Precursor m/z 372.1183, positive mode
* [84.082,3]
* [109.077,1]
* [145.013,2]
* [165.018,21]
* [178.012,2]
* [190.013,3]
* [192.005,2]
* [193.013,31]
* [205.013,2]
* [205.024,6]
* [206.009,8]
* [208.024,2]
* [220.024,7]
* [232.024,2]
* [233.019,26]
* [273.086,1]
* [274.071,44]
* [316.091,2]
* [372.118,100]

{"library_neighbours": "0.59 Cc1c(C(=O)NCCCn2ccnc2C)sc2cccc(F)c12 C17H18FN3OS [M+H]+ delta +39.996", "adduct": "[M+H-CH3OH]+", "formula": "C20H22FN3O3S", "fragments": "274.071 C15H13FNOS+; 220.024 C11H7FNOS+; 206.009 C10H5FNOS+; 193.013 C10H6FOS+; 165.018 C9H6FS+", "diagnostic_ions": "84.082 = tetrahydropyridinium (piperidine type)", "smiles": "CCc1nc(C2CCCCN2C(=O)c2sc3cccc(F)c3c2COC)no1", "name": "2-(5-ethyl-1,2,4-oxadiazol-3-yl)-1-[4-fluoro-3-(methoxymethyl)-1-benzothiophene-2-carbonyl]piperidine", "instrument": "Bruker timsTOF Pro 2", "collision_energy": "stepped 20/40/60 eV", "ccs": "192.0"}
